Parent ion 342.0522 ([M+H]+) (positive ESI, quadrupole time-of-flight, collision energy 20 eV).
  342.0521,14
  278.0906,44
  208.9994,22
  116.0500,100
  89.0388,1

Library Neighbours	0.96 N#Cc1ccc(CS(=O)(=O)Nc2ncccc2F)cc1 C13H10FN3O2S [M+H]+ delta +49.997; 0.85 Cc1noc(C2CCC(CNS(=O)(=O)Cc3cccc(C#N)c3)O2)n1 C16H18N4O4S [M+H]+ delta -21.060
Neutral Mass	341.0446
Candidate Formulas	C14H10F3N3O2S (+1.0 ppm), C17H12NO5P (-1.1 ppm), C18H12ClNO4 (-1.6 ppm), C11H11F4N3O3S (-2.4 ppm), C9H5F6N7O (-3.1 ppm); 105 CHNOPSFCl formulas within 10 ppm
Formula	C14H10F3N3O2S
Rdbe	10
Smiles	N#Cc1ccc(CS(=O)(=O)Nc2cccc(C(F)(F)F)n2)cc1
